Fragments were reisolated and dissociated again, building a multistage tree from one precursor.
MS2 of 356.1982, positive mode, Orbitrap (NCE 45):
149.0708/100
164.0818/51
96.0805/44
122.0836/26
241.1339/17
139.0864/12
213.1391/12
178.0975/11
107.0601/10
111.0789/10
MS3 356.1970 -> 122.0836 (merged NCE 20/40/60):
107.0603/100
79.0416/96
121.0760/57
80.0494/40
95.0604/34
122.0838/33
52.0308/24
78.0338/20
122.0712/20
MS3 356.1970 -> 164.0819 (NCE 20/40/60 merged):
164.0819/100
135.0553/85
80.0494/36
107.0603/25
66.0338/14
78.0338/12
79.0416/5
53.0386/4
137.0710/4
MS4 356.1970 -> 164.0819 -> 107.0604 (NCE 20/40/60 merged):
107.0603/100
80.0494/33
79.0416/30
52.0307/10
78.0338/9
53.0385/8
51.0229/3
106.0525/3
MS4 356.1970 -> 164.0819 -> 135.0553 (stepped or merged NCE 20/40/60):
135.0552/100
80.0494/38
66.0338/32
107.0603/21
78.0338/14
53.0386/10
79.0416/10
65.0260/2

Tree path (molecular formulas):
C20H26N3O3+ -(C13H16NO3)-> C7H10N2+
C20H26N3O3+ -(C12H16O2)-> C8H10N3O+ -(C2H3NO)-> C6H7N2+
C20H26N3O3+ -(C12H16O2)-> C8H10N3O+ -(CH3N)-> C7H7N2O+
ADDUCT: [M+H]+
FORMULA: C20H25N3O3
SMILES: COCC1(CNC(=O)c2cnccc2N(C)C)OCCc2ccccc21
